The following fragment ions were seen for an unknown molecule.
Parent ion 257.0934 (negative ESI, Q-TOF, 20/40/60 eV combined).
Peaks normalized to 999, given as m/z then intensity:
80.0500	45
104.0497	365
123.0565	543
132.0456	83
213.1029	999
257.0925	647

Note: [M-H]- assumed; M = 257.0934 + 1.0073 = 258.1007 Da.
Filtering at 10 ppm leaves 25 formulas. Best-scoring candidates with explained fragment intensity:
C14H14N2O3 +0.9 ppm, 100%
C11H15FN2O4 -3.5 ppm, 100%
C8H15N6O2P +4.9 ppm, 100%
Coverage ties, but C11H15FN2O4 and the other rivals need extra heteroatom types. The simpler C14H14N2O3 is right (+0.9 ppm; RDBE 9).
Fragment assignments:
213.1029 C13H13N2O-, loss of carbon dioxide (CO2)
132.0456 C8H6NO-, loss of C6H7NO2
123.0565 C6H7N2O-, loss of C8H6O2
104.0497 C7H6N-, loss of C7H7NO3
80.0500 C5H6N-, loss of C9H7NO3
Explained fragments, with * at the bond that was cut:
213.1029 *c1cccc(CNC(=O)c2cccn2C)c1
123.0565 *NC(=O)c1cccn1C
104.0497 *NCc1cccc(*)c1
80.0500 *c1cccn1C
So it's Cn1cccc1C(=O)NCc1cccc(C(=O)O)c1, which fits C14H14N2O3.
